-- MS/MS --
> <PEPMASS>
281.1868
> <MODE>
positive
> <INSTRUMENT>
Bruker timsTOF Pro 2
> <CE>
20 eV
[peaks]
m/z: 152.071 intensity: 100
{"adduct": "[M+H]+", "neutral_mass": "280.1787", "candidate_formulas": "C8H24N8OS (+0.5 ppm), C13H29O4P (-2.9 ppm), C15H24N2O3 (+3.0 ppm), C9H25N6O2P (+6.6 ppm); 14 CHNOPSFCl formulas within 10 ppm", "formula": "C15H24N2O3", "name": "methyl 4-{[2-ethyl-2-(hydroxymethyl)pyrrolidin-1-yl]methyl}-1-methyl-1H-pyrrole-2-carboxylate", "smiles": "CCC1(CO)CCCN1Cc1cc(C(=O)OC)n(C)c1"}
